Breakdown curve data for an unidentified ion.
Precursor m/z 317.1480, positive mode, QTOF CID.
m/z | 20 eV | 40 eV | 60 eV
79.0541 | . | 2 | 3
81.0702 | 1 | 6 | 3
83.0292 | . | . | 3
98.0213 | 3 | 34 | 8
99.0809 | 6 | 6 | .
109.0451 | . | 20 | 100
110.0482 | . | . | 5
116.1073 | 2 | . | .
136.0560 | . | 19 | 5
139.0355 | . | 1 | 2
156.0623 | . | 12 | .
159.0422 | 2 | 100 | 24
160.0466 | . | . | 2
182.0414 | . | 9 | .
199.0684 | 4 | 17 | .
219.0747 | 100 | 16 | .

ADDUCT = [M+H]+
FRAGMENTS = 219.0747 C9H10F3N2O+, 159.0422 C8H6F3+, 156.0623 C8H8F2N+, 136.0560 C8H7FN+, 98.0213 C2H3F3N+
FORMULA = C15H19F3N2O2
SMILES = c1cccc(C(NC(=O)NC2(C)CCOCC2)C(F)(F)F)c1
NAME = 3-(4-methyloxan-4-yl)-1-(2,2,2-trifluoro-1-phenylethyl)urea
